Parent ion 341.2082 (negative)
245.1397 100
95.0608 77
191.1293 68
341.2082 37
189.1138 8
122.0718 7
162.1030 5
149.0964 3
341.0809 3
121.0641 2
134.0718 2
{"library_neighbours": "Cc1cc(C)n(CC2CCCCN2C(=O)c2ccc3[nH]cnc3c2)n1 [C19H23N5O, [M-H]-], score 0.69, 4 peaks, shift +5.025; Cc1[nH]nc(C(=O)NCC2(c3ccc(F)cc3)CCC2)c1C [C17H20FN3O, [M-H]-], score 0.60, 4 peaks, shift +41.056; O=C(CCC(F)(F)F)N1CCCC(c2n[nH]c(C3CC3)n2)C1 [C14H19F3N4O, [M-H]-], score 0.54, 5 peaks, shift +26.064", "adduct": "[M-H]-", "neutral_mass": "342.2168", "candidate_formulas": "C14H31FN2O6 (-3.3 ppm), C18H26N6O (-3.9 ppm), C10H28ClFN10 (-4.7 ppm); 15 CHNOPSFCl formulas within 5 ppm", "formula": "C18H26N6O", "fragments": "245.1397 C13H17N4O-; 191.1293 C10H15N4-; 189.1138 C10H13N4-; 122.0718 C6H8N3-; 95.0608 C5H7N2-", "smiles": "Cc1cc(C)n(CCC(=O)N2CCCC(c3n[nH]c(C4CC4)n3)C2)n1", "name": "1-[3-(5-CYCLOPROPYL-4H-1,2,4-TRIAZOL-3-YL)PIPERIDIN-1-YL]-3-(3,5-DIMETHYL-1H-PYRAZOL-1-YL)PROPAN-1-ONE", "instrument": "Orbitrap ID-X", "collision_energy": "stepped or merged NCE 20/30/60"}
